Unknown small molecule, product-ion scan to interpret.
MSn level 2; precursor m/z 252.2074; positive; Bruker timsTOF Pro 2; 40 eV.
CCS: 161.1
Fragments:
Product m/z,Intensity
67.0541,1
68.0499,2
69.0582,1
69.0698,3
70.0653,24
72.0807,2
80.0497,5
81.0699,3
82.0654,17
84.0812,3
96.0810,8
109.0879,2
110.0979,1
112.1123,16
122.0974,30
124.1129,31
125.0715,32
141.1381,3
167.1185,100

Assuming [M+H]+, subtracting the adduct gives 252.2074 - 1.0073 = 251.2001 Da for the neutral.
Searched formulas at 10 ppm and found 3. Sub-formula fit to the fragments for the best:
C14H25N3O +1.4 ppm, 100%
C11H26FN3O2 -3.1 ppm, 1%
C7H22FN9 +7.6 ppm, 63%
Anyone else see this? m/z 124.1129 fits C8H14N+ from C14H25N3O but nothing from C7H22FN9.
Assigned: C14H25N3O; ppm error +1.4; rings + double bonds 4.
Interpreting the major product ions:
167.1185 C9H15N2O+, loss of C5H11N
125.0715 C6H9N2O+, loss of C8H17N
124.1129 C8H14N+, loss of C6H12N2O
122.0974 C8H12N+, loss of C6H14N2O
112.1123 C7H14N+, loss of C7H12N2O
82.0654 C5H8N+, loss of C9H18N2O
70.0653 C4H8N+, loss of C10H18N2O; pyrrolinium (proline/pyrrolidine immonium)
Fragment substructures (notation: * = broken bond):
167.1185 *C(=O)NCC1CCN(C2CC2)C1
125.0715 *NC(=O)NC1CCCC1
124.1129 *CC1CCN(C2CC2)C1
122.0974 *CC1CCN(C2CC2)C1
Compound: O=C(NCC1CCN(C2CC2)C1)NC1CCCC1; Formula: C14H25N3O
